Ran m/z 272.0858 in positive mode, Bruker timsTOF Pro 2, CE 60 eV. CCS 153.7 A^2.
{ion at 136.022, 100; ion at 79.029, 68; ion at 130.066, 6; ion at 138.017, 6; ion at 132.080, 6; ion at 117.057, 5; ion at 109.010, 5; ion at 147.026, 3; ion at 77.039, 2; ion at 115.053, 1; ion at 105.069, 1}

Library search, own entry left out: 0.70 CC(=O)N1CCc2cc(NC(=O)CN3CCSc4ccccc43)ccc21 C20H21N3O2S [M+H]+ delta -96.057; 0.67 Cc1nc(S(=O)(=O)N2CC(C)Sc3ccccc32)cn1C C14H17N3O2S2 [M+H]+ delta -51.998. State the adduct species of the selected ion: [M+H]+. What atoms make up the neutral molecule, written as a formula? C14H13N3OS. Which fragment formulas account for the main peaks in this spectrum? 136.022 C7H6NS+, 132.080 C9H10N+, 130.066 C9H8N+, 117.057 C8H7N+, 109.010 C6H5S+, 79.029 C4H3N2+. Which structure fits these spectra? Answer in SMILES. O=C(c1cnccn1)N1CCCSc2ccccc21. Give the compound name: 5-(pyrazine-2-carbonyl)-2,3,4,5-tetrahydro-1,5-benzothiazepine.
